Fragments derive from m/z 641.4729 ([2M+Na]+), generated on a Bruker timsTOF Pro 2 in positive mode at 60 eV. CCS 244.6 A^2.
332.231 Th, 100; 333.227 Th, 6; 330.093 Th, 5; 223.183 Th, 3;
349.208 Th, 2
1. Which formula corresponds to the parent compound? C17H31N3O2
2. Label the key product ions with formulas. 332.231 C17H31N3NaO2+
3. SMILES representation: CN1CCC(CC(=O)NC2CCCC2N2CCC(O)C2)CC1
